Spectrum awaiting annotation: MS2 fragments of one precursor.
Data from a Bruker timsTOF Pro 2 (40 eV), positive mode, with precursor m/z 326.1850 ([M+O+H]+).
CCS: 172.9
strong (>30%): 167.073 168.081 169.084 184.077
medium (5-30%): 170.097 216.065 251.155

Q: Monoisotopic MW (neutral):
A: 309.1841
Q: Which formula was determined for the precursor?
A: C19H24N3O2+
Q: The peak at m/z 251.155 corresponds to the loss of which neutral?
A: C2H5NO2
Q: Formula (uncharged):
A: C19H23N3O
Q: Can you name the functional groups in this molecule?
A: amide; tertiary amine; benzene ring; pyridine; piperidine
Q: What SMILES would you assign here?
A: CNC(=O)C1CCCCN1Cc1cccc(-c2ccccn2)c1
